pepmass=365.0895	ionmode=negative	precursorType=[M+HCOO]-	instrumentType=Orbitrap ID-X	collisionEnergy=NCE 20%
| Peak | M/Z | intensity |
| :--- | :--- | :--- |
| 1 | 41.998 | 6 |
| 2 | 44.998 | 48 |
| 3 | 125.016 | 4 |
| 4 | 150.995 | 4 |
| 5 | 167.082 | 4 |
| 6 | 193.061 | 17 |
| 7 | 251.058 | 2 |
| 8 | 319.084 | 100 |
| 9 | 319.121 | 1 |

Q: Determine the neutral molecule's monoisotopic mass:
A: 320.0928
Q: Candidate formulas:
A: C14H21FO3S2 (-1.0 ppm), C10H18F2O9 (-1.8 ppm), C12H21ClF3O2P (-2.1 ppm), C15H17N2O4P (-4.1 ppm), C16H17ClN2O3 (-4.6 ppm); 36 CHNOPSFCl formulas within 5 ppm
Q: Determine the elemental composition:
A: C16H17ClN2O3
Q: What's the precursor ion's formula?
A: C17H18ClN2O5-
Q: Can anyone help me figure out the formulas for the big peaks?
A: 319.084 C16H16ClN2O3-; 193.061 C9H9N2O3-; 150.995 C8H4ClO-; 125.016 C7H6Cl-; 41.998 CNO-
Q: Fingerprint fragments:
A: 41.998 = cyanate
Q: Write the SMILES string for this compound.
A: O=C(Cc1ccc(Cl)cc1)NCCCNC(=O)c1ccco1
Q: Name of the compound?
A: N-(3-{[(4-chlorophenyl)acetyl]amino}propyl)furan-2-carboxamide
